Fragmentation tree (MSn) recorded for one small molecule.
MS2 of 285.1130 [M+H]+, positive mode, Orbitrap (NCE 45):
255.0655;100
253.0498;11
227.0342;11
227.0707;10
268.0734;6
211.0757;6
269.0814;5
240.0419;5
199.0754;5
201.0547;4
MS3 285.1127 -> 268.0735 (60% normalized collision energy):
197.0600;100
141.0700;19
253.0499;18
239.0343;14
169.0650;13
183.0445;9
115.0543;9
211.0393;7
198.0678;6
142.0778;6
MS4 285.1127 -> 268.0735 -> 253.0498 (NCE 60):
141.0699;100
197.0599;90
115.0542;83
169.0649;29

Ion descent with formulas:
C17H17O4+ -(CH5)-> C16H12O4+ -(CH3)-> C15H9O4+
Give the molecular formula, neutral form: C17H16O4. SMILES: COc1c2occc2c(C(C)(C)C=C)c2ccc(=O)oc12. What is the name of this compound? Benahorin.
